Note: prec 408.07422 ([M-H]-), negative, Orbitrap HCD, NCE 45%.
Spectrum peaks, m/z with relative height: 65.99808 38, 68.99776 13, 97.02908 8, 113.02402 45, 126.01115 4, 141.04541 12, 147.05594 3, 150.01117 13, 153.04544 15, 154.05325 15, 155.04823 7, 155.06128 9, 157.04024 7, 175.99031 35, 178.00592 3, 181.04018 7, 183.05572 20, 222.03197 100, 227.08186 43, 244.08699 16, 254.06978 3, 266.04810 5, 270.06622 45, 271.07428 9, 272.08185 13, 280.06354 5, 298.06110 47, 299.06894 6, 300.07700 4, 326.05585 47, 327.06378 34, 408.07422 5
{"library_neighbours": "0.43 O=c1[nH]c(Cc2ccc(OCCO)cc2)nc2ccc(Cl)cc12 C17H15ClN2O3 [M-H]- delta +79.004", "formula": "C21H16ClN3O4", "precursor_ion": "C21H15ClN3O4-", "groups": "ester, aniline nitrogen, benzene ring, pyridine, furan, aryl chloride", "smiles": "CCOC(=O)c1c(Nc2ccccc2Cl)oc(C=C2C=Nc3ncccc32)c1O", "name": "Cdc7-IN-1"}
